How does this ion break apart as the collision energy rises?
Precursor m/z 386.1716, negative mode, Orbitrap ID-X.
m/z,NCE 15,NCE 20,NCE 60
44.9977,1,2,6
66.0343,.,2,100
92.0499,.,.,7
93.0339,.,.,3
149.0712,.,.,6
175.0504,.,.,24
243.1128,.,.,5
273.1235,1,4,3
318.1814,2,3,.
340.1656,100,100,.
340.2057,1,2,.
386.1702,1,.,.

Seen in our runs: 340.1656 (C19H22N3O3-) tops the low-energy scan, 66.0343 (C4H4N-) tops the high-energy scan.
1. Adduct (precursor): [M+HCOO]-
2. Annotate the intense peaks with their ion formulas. 340.1656 C19H22N3O3-; 175.0504 C9H7N2O2-; 66.0343 C4H4N-
3. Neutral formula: C19H23N3O3
4. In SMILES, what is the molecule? CNC(=O)c1cccc(NC(=O)CC2(n3cccc3)CCOCC2)c1
5. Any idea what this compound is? N-methyl-3-({[4-(1H-pyrrol-1-yl)tetrahydro-2H-pyran-4-yl]acetyl}amino)benzamide
